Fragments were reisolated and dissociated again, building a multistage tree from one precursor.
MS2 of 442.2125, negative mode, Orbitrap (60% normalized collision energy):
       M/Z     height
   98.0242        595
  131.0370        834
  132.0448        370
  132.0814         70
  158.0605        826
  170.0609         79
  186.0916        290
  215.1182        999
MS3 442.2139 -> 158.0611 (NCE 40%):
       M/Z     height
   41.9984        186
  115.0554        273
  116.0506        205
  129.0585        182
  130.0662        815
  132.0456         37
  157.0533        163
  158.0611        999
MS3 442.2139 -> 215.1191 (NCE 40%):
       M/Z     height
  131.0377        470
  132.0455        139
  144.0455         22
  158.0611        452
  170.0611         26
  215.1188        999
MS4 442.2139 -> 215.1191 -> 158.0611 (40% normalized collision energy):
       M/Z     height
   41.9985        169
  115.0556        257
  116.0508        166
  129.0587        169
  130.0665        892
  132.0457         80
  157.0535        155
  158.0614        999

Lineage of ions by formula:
C27H28N3O3- -(C17H20N2O2)-> C10H8NO-
C27H28N3O3- -(C14H13NO2)-> C13H15N2O- -(C3H7N)-> C10H8NO-
Which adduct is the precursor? [M-H]-. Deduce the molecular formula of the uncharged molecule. C27H29N3O3. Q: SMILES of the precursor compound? O=C1Nc2ccccc2C1C1CCN(C(=O)C2CC(=O)N(c3ccc4c(c3)CCC4)C2)CC1.
